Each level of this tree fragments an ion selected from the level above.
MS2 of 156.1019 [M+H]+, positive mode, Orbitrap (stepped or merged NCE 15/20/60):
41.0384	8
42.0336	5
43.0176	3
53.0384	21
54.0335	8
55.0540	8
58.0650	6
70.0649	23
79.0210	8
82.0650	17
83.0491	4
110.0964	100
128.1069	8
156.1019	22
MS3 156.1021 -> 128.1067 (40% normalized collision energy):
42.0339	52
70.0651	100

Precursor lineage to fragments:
C8H14NO2+ -(CO)-> C7H14NO+
Q: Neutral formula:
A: C8H13NO2
Q: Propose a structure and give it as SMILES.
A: O=C(O)C1(NC2CC2)CCC1
